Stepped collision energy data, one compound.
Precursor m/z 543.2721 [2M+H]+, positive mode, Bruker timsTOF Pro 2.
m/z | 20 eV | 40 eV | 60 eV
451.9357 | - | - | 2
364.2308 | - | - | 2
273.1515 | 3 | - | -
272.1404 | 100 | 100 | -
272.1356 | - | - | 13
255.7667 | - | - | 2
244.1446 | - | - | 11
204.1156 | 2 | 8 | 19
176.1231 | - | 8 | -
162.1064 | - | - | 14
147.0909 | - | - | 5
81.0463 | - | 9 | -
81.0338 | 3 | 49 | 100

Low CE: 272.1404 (C15H18N3O2+) most intense. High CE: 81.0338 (C5H5O+) most intense.
1. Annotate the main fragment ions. 272.1404 C15H18N3O2+, 244.1446 C14H18N3O+, 81.0338 C5H5O+
2. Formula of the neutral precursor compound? C15H17N3O2
3. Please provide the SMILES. O=C1C(NCc2ccco2)CCCN1c1cccnc1
4. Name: 3-{[(furan-2-yl)methyl]amino}-1-(pyridin-3-yl)piperidin-2-one
